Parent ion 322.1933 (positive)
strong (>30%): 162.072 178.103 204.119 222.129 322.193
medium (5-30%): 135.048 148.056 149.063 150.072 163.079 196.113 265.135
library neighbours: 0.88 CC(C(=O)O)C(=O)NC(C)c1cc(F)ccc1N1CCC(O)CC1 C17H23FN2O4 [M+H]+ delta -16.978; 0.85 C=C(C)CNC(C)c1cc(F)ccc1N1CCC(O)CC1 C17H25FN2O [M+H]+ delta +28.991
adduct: [M+H]+
neutral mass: 321.1853
candidate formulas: C17H24FN3O2 (+2.4 ppm), C12H24F5N3O (+6.4 ppm), C12H27N5O3S (+8.0 ppm), C14H25F6N (-9.6 ppm); 17 CHNOPSFCl formulas within 10 ppm
formula: C17H24FN3O2
smiles: C=CCNC(=O)NC(C)c1cc(F)ccc1N1CCC(O)CC1
instrument: Bruker timsTOF Pro 2
collision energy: stepped 20/40/60 eV
ccs: 176.1
